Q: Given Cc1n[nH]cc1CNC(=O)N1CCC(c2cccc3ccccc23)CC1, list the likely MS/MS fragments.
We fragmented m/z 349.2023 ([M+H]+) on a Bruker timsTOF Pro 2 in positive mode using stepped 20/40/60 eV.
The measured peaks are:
tall: 83.061 238.123 141.070 267.150
medium: 167.086 95.061 165.070 153.070
CCS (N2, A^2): 195.4
